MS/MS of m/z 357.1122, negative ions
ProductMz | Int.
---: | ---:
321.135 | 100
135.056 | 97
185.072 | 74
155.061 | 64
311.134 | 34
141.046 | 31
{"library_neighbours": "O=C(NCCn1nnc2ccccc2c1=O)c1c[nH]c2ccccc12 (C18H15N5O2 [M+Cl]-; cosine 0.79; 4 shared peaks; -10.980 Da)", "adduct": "[M+Cl]-", "neutral_mass": "322.1430", "candidate_formulas": "C18H18N4O2 (-0.5 ppm), C9H20FN8O2P (-0.9 ppm), C15H22ClF3N2 (+1.4 ppm), C15H19FN4O3 (-4.1 ppm); 21 CHNOPSFCl formulas within 5 ppm", "formula": "C18H18N4O2", "smiles": "c12cc[nH]c1cc(C(=O)NCCn1cnc(C3CC3)cc1=O)cc2", "instrument": "Orbitrap ID-X, MSn scans merged into one pseudo-MS2", "collision_energy": "stepped or merged NCE 15/20/40/60"}
